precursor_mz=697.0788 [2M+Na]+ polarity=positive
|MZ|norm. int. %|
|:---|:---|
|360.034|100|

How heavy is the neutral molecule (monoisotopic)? 337.0442. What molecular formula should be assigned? C15H15NO4S2. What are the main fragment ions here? 360.034 C15H15NNaO4S2+. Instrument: Bruker timsTOF Pro 2. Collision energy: 20/40/60 eV combined. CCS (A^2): 244.7.
